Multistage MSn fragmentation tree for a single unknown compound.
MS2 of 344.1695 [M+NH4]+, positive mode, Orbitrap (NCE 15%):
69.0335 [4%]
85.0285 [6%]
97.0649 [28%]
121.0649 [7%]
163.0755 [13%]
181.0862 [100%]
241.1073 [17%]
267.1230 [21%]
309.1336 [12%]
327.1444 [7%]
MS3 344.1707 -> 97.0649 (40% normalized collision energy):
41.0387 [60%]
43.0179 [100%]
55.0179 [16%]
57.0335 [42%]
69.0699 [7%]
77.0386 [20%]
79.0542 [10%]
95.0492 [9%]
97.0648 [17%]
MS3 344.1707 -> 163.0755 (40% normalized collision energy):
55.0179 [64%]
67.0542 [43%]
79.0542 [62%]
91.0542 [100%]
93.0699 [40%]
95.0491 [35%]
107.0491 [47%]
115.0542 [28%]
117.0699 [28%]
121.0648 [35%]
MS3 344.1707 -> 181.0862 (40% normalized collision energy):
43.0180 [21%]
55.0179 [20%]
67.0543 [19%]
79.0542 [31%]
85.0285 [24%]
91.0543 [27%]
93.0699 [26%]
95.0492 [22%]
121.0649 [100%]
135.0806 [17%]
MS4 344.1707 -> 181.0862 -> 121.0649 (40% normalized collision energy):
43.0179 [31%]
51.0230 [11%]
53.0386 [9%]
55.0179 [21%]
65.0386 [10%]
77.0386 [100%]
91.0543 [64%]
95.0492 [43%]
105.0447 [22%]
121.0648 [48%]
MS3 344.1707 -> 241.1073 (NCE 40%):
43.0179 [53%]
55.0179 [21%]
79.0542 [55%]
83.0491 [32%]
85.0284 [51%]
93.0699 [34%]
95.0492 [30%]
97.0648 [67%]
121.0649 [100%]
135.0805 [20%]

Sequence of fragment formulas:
C16H26NO7+ -(C6H15NO5)-> C10H11O2+
C16H26NO7+ -(C6H13NO4)-> C10H13O3+ -(C2H4O2)-> C8H9O+
C16H26NO7+ -(C4H9NO2)-> C12H17O5+
Formula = C16H22O7
Smiles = CC=CC(=O)OC1C=CC(O)C(OC(C)=O)CCC(=O)OC1C
